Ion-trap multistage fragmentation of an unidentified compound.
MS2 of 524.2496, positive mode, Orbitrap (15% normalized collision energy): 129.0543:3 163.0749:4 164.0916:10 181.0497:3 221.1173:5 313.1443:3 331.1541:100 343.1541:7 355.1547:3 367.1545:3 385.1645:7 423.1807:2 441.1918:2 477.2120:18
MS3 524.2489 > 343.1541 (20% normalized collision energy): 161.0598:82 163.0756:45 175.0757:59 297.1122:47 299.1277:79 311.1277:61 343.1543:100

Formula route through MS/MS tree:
C26H38NO10+ -(C6H15NO5)-> C20H23O5+
ADDUCT	[M+NH4]+
FORMULA	C26H34O10
CLASS	Phenylpropanoids and polyketides > 2-arylbenzofuran flavonoids
NAME	Icariside E4
SMILES	COc1cc(C2Oc3c(OC)cc(CCCO)cc3C2CO)ccc1OC1OC(C)C(O)C(O)C1O
REPORTED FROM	Acer truncatum, Acer saccharum
